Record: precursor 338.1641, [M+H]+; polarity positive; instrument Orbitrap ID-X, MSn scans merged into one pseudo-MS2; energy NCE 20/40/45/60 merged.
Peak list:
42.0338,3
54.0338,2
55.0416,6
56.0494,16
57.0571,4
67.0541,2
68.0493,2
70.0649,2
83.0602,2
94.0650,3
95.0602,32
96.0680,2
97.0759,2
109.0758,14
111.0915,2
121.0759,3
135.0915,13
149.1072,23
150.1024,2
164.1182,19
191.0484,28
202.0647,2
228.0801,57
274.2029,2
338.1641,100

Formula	C15H23N5O2S
Groups	sulfonamide; piperidine; imidazole; pyrazole
Smiles	CCn1cc(S(=O)(=O)N2CCCC(c3ccn(C)n3)C2)nc1C
